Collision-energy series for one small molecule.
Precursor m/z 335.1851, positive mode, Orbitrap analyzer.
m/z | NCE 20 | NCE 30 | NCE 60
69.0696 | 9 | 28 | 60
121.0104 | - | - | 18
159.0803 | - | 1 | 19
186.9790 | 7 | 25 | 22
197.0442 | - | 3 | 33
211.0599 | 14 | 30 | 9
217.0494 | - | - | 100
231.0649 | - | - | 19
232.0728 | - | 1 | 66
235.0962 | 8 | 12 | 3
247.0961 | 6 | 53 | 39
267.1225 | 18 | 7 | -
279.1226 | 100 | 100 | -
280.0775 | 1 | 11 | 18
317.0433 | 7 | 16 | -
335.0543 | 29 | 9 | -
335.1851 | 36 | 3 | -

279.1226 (C15H19O5+) dominates at low energy and 217.0494 (C12H9O4+) at high energy.
Ionized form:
[M+H]+
Best-fit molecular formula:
C19H26O5
Putative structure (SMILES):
CC1(C)CCc2c(c(OC)c3c(c2C(=O)OC)CCC(C)(C)O3)O1
